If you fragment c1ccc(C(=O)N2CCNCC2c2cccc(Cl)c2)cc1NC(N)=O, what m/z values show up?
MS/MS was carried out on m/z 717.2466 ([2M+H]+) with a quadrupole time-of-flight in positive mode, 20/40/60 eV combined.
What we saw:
strong (>30%): 359.1271 206.0929 163.0509
medium (5-30%): 189.0659 146.0239
weak (<5%): 717.2404 342.1009
